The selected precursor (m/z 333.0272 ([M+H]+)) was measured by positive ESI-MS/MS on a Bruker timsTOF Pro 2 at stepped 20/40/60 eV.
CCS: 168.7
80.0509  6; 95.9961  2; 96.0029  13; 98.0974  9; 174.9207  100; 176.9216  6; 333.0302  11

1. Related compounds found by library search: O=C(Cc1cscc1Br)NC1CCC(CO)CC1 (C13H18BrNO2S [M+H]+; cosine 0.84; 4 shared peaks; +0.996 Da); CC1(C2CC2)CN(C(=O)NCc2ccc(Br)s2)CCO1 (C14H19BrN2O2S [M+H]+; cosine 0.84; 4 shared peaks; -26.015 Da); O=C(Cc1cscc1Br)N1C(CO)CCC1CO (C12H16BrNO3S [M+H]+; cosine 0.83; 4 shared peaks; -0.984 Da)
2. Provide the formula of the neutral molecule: C12H17BrN2O2S
3. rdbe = 5
4. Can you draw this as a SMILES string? C(NC(=O)NC1CCC(O)CC1)c1cc(Br)cs1
5. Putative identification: 3-[(4-bromothiophen-2-yl)methyl]-1-(4-hydroxycyclohexyl)urea
